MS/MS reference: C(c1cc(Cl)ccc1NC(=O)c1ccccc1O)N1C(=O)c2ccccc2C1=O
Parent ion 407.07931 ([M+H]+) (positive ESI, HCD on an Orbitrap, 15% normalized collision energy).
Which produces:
m/z 121.02801 / 100; 287.05872 / 27; 407.08023 / 4; 140.02593 / 4.
